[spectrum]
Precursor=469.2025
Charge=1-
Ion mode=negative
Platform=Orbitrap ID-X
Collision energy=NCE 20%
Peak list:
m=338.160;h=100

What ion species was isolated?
[M-H]-
Formula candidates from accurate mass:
C23H30N6O3S (-0.5 ppm), C28H32F2O2S (+1.4 ppm), C21H36ClFO8 (+3.2 ppm), C14H29F2N10O4P (+4.0 ppm), C22H35Cl2F3N2O (+4.1 ppm); 109 CHNOPSFCl formulas within 5 ppm
Best-fit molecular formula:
C23H30N6O3S
The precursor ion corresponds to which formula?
C23H29N6O3S-
Functional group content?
amide, thioether, benzene ring, pyrimidine
Output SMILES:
O=C(NC1CCCC1)c1ccc2c(=O)n(CCC)c3nnc(SCC(=O)NC(C)C)n3c2c1
